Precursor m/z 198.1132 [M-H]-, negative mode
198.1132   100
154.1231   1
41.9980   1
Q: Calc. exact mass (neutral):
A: 199.1208
Q: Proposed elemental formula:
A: C10H17NO3
Q: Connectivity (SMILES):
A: CC(C)CC1CC(C(=O)O)CC(=O)N1
Q: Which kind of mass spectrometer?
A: Orbitrap ID-X
Q: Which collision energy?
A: 20% (normalized)
